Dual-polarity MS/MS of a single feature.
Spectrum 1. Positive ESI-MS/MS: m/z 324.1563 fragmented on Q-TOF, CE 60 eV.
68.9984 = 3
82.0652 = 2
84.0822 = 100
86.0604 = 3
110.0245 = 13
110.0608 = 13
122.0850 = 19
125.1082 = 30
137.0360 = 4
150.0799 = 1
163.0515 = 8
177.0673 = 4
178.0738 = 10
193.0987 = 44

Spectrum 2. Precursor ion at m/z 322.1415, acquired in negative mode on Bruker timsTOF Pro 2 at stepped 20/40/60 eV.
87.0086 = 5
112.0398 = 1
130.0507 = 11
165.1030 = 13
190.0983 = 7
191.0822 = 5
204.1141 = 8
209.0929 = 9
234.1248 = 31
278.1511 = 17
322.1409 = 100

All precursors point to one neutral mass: 323.1490 from 324.1563 as [M+H]+; 323.1488 from 322.1415 as [M-H]-.
Composition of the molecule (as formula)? C15H21N3O5. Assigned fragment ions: from the [M-H]- precursor, 278.1511 C14H20N3O3-, 234.1248 C12H16N3O2-, 204.1141 C11H14N3O-, 165.1030 C9H13N2O-, 130.0507 C5H8NO3-. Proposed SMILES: [nH]1c(C(C)(C)C)nc(C)c(C(=O)N2CCOC(C(=O)O)C2)c1=O. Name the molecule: 4-(2-tert-butyl-4-methyl-6-oxo-1,6-dihydropyrimidine-5-carbonyl)morpholine-2-carboxylic acid.
